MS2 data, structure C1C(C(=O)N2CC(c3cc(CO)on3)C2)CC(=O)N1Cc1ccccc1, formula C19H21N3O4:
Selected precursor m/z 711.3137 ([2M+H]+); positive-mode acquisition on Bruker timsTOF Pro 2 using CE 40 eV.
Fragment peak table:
Small peaks (0-5%) at m/z 155.082.
Mid-size peaks (5-30%) at m/z 91.055	120.081.
Big peaks (30-100%) at m/z 356.161.
Ion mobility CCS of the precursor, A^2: 259.3
